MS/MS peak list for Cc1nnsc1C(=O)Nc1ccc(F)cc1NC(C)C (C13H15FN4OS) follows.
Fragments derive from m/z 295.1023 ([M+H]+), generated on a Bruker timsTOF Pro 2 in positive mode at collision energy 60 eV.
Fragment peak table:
M/Z|relative abundance|annotation
70.995|34|
83.029|34|
98.041|100|
98.991|38|
110.041|45|C6H5FN+
120.025|9|C7H3FN+
125.052|64|C6H6FN2+
136.044|8|C7H5FN2+
136.056|9|C8H7FN+
137.051|26|C7H6FN2+
146.041|9|
147.039|22|
148.036|7|
148.055|10|C9H7FN+
149.052|10|C8H6FN2+
151.068|8|C8H8FN2+
153.047|7|C7H6FN2O+
163.067|53|C9H8FN2+
173.051|10|
174.057|9|
CCS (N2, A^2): 166.3
